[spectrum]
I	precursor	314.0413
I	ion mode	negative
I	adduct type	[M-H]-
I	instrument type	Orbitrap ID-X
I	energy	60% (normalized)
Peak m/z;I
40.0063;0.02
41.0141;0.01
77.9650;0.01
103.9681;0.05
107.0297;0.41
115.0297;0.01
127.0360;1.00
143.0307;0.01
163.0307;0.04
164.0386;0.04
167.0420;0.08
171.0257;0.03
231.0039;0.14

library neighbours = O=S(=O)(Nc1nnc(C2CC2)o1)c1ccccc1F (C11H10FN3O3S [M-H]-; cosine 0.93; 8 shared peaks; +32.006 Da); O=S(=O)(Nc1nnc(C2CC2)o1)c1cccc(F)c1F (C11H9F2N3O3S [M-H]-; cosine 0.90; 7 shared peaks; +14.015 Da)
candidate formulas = C15H7F6N (+1.0 ppm), C12H11F2N3O3S (-1.1 ppm), C10H5F4N7O (-1.9 ppm), C20H7F2NO (-3.2 ppm), C12H14ClF4NS (+4.5 ppm); 34 CHNOPSFCl formulas within 5 ppm
formula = C12H11F2N3O3S
fragments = 127.0360 C7H5F2-; 107.0297 C7H4F-
groups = sulfonamide, benzene ring, aryl fluoride
smiles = Cc1cc(F)c(S(=O)(=O)Nc2nnc(C3CC3)o2)cc1F
name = N-(5-cyclopropyl-1,3,4-oxadiazol-2-yl)-2,5-difluoro-4-methylbenzene-1-sulfonamide
